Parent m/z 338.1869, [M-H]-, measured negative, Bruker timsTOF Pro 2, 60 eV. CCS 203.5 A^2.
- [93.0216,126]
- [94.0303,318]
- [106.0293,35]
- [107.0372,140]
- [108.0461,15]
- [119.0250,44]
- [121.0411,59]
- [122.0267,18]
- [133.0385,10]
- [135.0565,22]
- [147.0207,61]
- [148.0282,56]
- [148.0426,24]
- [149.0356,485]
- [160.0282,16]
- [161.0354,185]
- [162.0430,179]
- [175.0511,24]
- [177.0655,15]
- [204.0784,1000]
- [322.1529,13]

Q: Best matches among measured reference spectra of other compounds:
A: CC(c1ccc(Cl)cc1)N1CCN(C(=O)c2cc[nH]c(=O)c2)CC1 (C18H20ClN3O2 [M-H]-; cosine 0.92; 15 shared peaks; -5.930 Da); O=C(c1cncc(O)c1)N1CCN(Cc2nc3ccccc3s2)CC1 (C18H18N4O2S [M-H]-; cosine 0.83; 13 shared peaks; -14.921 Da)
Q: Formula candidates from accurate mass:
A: C20H25N3O2 (-1.5 ppm), C18H30NO3P (-6.4 ppm), C8H22F5N9 (+6.9 ppm); 27 CHNOPSFCl formulas within 10 ppm
Q: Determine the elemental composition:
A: C20H25N3O2
Q: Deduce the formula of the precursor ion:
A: C20H24N3O2-
Q: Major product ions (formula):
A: 204.0784 C10H10N3O2-, 149.0356 C7H5N2O2-, 94.0303 C5H4NO-
Q: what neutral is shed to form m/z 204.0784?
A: C10H14
Q: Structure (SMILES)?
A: CC(C)c1ccc(CN2CCN(C(=O)c3cc[nH]c(=O)c3)CC2)cc1
